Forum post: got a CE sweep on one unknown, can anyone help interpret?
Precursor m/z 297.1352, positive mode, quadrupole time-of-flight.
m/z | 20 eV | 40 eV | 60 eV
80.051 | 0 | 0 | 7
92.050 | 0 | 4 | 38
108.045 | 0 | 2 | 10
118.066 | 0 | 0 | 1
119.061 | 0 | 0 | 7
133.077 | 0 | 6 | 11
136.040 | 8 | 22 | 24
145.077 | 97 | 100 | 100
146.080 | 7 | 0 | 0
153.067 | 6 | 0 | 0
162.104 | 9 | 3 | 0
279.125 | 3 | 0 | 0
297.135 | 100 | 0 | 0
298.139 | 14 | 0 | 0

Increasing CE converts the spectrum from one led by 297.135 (C16H17N4O2+) to one led by 145.077 (C9H9N2+).
1. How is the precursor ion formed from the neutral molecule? [M+H]+
2. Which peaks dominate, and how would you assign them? 145.077 C9H9N2+; 136.040 C7H6NO2+; 133.077 C8H9N2+; 92.050 C6H6N+
3. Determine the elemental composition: C16H16N4O2
4. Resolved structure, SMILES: Cc1ccc(C(=O)NCCc2nc3ccccc3[nH]2)c(=O)[nH]1
5. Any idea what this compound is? N-[2-(1H-1,3-benzodiazol-2-yl)ethyl]-6-methyl-2-oxo-1,2-dihydropyridine-3-carboxamide
